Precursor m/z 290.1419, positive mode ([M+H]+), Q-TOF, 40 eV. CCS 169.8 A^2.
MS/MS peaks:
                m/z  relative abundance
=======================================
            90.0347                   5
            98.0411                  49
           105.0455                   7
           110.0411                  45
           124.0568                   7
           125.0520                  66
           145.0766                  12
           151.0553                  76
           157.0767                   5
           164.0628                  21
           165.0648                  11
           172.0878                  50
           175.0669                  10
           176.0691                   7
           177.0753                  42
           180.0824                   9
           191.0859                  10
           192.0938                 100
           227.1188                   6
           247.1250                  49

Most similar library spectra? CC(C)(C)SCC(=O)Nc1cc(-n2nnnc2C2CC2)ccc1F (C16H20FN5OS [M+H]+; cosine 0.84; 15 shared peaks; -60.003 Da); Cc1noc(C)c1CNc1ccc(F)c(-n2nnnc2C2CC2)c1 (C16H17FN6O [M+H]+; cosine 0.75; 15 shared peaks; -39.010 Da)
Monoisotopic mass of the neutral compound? 289.1339
So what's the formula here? C14H16FN5O
In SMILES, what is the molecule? CC(C)C(=O)Nc1cc(-n2nnnc2C2CC2)ccc1F
